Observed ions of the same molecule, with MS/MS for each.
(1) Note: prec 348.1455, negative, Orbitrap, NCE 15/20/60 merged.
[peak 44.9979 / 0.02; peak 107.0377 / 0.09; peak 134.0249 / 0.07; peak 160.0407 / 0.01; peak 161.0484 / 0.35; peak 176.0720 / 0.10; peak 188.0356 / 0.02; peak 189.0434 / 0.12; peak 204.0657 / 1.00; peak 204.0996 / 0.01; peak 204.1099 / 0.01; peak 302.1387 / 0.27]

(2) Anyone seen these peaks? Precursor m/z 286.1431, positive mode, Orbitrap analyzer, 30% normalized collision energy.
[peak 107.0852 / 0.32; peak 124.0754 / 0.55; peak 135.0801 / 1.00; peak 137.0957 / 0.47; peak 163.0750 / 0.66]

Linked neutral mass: 303.1473 from 348.1455 as [M+HCOO]-; 303.1464 from 286.1431 as [M+H-H2O]+
formula: C17H21NO4
fragments: from the [M+HCOO]- precursor, 302.1387 C17H20NO4-; 189.0434 C10H7NO3-; 176.0720 C10H10NO2-; 161.0484 C9H7NO2-; 107.0377 C6H5NO-
smiles: COc1ccc(NC(=O)C2CC(=O)OC23CCCCC3)cc1
name: N-(4-methoxyphenyl)-2-oxo-1-oxaspiro[4.5]decane-4-carboxamide
